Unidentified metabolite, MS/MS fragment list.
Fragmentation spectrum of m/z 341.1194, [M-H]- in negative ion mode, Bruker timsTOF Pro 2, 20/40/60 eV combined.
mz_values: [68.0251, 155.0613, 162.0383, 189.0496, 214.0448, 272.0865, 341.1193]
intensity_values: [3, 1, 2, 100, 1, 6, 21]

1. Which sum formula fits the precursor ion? C16H17N6OS-
2. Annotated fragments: 272.0865 C14H14N3OS-, 189.0496 C10H9N2S-, 68.0251 C2H2N3-
3. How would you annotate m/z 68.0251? C2H2N3-
4. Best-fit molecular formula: C16H18N6OS
5. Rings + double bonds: 11
6. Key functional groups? urea, benzene ring, thiazole
7. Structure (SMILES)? c1(C)ccccc1-c1cnc(NC(=O)NC(C)Cn2cncn2)s1
